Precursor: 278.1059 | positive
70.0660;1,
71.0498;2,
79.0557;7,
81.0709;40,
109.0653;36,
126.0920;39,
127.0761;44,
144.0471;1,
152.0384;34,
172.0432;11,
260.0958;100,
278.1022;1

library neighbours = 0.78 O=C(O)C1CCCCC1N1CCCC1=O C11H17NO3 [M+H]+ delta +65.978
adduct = [M+H]+
formula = C11H19NO5S
smiles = O=C(O)C1CCC(NS(=O)(=O)C2CCOC2)CC1
name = 4-(oxolane-3-sulfonamido)cyclohexane-1-carboxylic acid
instrument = Bruker timsTOF Pro 2
collision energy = 20 eV
ccs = 154.4
